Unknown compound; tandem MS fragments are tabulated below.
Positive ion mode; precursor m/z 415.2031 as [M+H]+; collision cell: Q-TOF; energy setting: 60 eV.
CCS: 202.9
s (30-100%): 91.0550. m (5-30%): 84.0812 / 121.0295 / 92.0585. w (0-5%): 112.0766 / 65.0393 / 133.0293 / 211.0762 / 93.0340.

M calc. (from [M+H]+): 415.2031 - 1.0073 = 414.1958 Da
Candidate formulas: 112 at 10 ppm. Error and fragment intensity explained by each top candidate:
C23H27FN2O4 +0.8 ppm, 100%
C16H27FN8O2S -0.8 ppm, 100%
C19H32ClN4O2P +1.6 ppm, 100%
C26H26N2O3 +3.6 ppm, 100%
Rather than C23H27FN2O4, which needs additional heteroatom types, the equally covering C26H26N2O3 is selected (+3.6 ppm, RDBE 15).
Working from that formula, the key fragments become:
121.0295 C7H5O2+, loss of C19H22N2O
112.0766 C6H10NO+, loss of C20H17NO2
91.0550 C7H7+, loss of C19H20N2O3; benzyl/tropylium
84.0812 C5H10N+, loss of C21H17NO3; tetrahydropyridinium (piperidine type)
65.0393 C5H5+, loss of C21H22N2O3
For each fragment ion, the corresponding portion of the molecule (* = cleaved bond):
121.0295 *Oc1ccccc1C(*)=O
91.0550 *Cc1ccccc1
84.0812 *C1CCN(*)CC1
It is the C26H26N2O3 compound drawn as O=C(Nc1ccccc1)C1CCN(C(=O)c2ccccc2OCc2ccccc2)CC1.
